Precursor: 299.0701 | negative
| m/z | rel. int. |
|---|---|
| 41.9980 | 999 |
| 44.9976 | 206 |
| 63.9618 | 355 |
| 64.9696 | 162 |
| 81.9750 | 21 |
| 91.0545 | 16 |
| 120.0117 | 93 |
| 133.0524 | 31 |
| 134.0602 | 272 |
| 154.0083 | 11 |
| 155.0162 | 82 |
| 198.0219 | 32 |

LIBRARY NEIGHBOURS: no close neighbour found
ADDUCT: [M+HCOO]-
NEUTRAL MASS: 254.0725
CANDIDATE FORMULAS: C14H10F4 (+0.1 ppm), C10H16ClFO4 (-0.9 ppm), C11H14N2O3S (-2.4 ppm), C11H11F5O (-4.4 ppm), C19H10O (-5.0 ppm); 14 CHNOPSFCl formulas within 5 ppm
FORMULA: C11H14N2O3S
PRECURSOR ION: C12H15N2O5S-
FRAGMENTS: 198.0219 C8H8NO3S-; 155.0162 C7H7O2S-; 134.0602 C8H8NO-; 133.0524 C8H7NO-; 120.0117 C3H6NO2S-; 64.9696 HO2S-; 63.9618 O2S-; 41.9980 CNO-
GROUPS: amide; sulfonamide; benzene ring
SMILES: Cc1ccc(S(=O)(=O)NC2CC2)cc1C(N)=O
INSTRUMENT: Orbitrap ID-X
COLLISION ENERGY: NCE 60%
